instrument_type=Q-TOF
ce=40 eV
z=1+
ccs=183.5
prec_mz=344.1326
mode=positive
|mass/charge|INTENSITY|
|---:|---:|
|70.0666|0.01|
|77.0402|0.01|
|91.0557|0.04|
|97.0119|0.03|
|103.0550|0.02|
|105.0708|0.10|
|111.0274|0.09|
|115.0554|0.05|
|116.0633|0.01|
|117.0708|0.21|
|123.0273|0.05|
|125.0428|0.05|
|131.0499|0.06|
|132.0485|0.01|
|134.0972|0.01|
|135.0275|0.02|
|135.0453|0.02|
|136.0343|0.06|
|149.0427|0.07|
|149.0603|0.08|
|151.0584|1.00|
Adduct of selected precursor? [M+H]+
Formula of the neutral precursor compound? C19H21NO3S
Canonical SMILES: Cc1ccc(C2CCCN2C(=O)CCc2ccc(C(=O)O)cc2)s1
